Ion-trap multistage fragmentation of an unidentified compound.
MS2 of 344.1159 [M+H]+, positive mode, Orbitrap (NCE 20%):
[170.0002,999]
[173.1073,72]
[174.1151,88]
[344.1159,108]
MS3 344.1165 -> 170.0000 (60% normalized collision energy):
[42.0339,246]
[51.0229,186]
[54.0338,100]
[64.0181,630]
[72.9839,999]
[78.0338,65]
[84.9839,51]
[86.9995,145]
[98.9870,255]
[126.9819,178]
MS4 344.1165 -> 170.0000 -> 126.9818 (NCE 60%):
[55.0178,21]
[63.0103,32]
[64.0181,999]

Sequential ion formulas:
C18H19ClN3O2+ -(C11H14N2)-> C7H5ClNO2+ -(C2H3O)-> C5H2ClNO+
{"formula": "C18H18ClN3O2", "smiles": "COc1ncc(C(=O)N2CCN(C3CC3)c3ccccc32)cc1Cl"}
